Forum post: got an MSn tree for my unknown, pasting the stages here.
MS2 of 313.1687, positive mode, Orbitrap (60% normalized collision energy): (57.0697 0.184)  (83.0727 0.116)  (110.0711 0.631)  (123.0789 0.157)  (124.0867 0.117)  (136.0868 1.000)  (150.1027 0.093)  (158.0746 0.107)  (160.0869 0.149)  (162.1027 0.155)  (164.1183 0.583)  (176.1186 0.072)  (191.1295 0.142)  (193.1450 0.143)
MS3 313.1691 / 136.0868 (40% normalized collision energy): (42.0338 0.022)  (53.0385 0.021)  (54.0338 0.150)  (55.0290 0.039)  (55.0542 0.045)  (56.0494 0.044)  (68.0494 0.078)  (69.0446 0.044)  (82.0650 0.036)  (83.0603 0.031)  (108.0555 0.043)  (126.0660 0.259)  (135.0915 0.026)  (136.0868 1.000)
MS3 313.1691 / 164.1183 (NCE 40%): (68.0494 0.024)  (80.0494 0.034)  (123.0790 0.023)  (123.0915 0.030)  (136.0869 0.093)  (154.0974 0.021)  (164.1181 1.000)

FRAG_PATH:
C14H25N4O2S+, minus C7H15NO2S gives C7H10N3+
C14H25N4O2S+, minus C5H11NO2S gives C9H14N3+
{"adduct": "[M+H]+", "formula": "C14H24N4O2S", "smiles": "CC(C)CS(=O)(=O)N1CCCC(c2nnc3n2CCC3)C1"}
